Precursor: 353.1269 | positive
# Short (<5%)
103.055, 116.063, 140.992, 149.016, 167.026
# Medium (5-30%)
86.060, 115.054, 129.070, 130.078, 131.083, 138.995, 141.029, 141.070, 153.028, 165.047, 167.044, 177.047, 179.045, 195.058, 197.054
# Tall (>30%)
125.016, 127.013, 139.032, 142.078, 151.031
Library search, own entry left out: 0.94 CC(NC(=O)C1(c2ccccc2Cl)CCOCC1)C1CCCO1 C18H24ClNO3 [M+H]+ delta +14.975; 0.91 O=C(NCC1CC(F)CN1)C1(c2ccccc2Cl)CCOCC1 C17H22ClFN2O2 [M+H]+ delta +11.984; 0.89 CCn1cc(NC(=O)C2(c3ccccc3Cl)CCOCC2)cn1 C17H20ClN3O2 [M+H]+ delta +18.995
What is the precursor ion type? [M+H]+
Neutral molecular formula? C17H21ClN2O4
What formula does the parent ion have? C17H22ClN2O4+
What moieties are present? amide, benzene ring, morpholine, aryl chloride
Top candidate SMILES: NC(=O)C1CN(C(=O)C2(c3ccccc3Cl)CCOCC2)CCO1
Instrument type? Bruker timsTOF Pro 2
Collision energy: 40 eV
Collision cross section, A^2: 170.0
